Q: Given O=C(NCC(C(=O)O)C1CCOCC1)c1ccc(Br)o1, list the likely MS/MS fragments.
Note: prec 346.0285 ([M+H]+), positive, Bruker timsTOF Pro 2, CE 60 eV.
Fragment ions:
mz | I
----- | -----
65.0380 | 7
67.0538 | 16
77.0385 | 22
79.0540 | 12
81.0699 | 7
91.0544 | 13
93.0703 | 14
95.0493 | 100
97.0650 | 15
116.9338 | 16
172.9234 | 85
